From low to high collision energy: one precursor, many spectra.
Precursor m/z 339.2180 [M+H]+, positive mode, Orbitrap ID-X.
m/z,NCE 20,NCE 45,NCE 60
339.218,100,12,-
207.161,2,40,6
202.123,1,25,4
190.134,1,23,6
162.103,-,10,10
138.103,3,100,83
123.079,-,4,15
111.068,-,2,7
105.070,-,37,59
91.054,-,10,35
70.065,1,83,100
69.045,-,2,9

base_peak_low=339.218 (C20H27N4O+); base_peak_high=70.065 (C4H8N+)
{"fragments": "207.161 C11H19N4+, 202.123 C13H16NO+, 190.134 C11H16N3+, 162.103 C9H12N3+, 138.103 C7H12N3+, 123.079 C6H9N3+, 105.070 C8H9+, 91.054 C7H7+", "formula": "C20H26N4O", "smiles": "CC(C)c1nccc(NC2CCN(C(=O)CCc3ccccc3)C2)n1"}
